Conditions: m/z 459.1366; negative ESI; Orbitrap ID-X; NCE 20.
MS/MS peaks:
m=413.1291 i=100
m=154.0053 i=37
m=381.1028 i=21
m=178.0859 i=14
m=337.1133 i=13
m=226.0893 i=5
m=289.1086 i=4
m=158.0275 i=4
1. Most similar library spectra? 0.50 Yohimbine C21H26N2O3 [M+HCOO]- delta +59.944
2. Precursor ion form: [M+HCOO]-
3. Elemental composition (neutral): C19H27ClN2O4S
4. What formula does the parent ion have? C20H28ClN2O6S-
5. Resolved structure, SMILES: COC(=O)C(CCSC)NC(=O)C(CC(C)C)NC(=O)c1ccc(Cl)cc1
